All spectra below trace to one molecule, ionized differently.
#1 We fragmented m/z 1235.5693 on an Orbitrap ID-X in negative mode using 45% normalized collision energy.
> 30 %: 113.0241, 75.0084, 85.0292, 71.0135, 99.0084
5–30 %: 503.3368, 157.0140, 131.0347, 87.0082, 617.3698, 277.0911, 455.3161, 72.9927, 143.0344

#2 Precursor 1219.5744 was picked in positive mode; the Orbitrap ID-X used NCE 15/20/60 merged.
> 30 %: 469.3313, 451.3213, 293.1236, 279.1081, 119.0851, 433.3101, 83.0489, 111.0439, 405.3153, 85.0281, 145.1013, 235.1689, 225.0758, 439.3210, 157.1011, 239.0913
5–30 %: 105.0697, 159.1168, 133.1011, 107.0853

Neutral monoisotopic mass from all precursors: 1236.5766 from 1235.5693 as [M-H]-, 1236.5777 from 1219.5744 as [M+H-H2O]+.
From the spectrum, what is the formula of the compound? C58H92O28. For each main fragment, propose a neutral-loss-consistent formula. from the [M+H-H2O]+ precursor, 293.1236 C12H21O8+; 279.1081 C11H19O8+; 111.0439 C6H7O2+; 85.0281 C4H5O2+; 83.0489 C5H7O+. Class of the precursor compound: Terpene glycosides. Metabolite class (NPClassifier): Terpenoids > Triterpenoids > Oleanane triterpenoids. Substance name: Butyroside C. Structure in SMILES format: CC1OC(OC2C(O)COC(OC3C(C)OC(OC4C(OC(=O)C56CCC(C)(C)CC5C5=CCC7C8(C)CC(O)C(OC9OC(C(=O)O)C(O)C(O)C9O)C(C)(CO)C8C(O)CC7(C)C5(C)CC6)OCC(O)C4O)C(O)C3O)C2O)C(O)C(O)C1O. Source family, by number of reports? Sapotaceae.
